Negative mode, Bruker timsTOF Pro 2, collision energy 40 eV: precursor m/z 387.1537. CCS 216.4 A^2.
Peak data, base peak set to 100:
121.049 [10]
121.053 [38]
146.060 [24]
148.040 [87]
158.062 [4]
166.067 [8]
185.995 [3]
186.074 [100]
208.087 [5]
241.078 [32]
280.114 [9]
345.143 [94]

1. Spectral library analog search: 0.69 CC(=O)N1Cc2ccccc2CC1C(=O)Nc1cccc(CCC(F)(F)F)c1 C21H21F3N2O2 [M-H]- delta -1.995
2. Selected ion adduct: [M-H]-
3. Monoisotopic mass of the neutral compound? 388.1598
4. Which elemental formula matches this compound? C21H22F2N2O3
5. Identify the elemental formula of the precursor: C21H21F2N2O3-
6. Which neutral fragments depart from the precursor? C2H2O (ketene) to 345.143
7. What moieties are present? amide, benzene ring
8. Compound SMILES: CC(=O)N1Cc2ccccc2CC1C(=O)Nc1ccc(C)c(OCC(F)F)c1
